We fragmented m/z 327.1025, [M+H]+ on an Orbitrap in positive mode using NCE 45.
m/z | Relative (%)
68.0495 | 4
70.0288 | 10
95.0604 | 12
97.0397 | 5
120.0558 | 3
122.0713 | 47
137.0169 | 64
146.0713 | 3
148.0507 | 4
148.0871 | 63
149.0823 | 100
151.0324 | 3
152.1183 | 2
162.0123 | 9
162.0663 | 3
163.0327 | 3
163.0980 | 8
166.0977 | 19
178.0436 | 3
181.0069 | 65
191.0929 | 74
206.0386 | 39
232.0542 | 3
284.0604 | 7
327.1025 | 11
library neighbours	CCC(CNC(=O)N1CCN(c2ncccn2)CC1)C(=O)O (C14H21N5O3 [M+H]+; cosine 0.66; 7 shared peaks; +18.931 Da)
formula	C15H14N6OS
fragments	191.0929 C9H11N4O+, 149.0823 C7H9N4+, 137.0169 C6H5N2S+
smiles	O=C(c1nc2cnccc2s1)N1CCN(c2cnccn2)CC1
